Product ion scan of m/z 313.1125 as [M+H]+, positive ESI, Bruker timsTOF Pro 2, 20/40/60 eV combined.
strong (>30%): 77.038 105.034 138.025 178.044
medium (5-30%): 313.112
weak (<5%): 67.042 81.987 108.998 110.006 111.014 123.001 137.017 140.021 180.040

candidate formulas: C11H19F2N2O4P (+0.6 ppm), C16H16N4OS (+2.4 ppm), C13H14F6N2 (-2.9 ppm), C10H18ClF5N2O (+7.8 ppm), C13H26ClO2PS (-8.8 ppm); 51 CHNOPSFCl formulas within 10 ppm
formula: C16H16N4OS
name: N-methyl-N-{[4-(1-methyl-1H-pyrazol-4-yl)-1,3-thiazol-2-yl]methyl}benzamide
smiles: CN(Cc1nc(-c2cnn(C)c2)cs1)C(=O)c1ccccc1
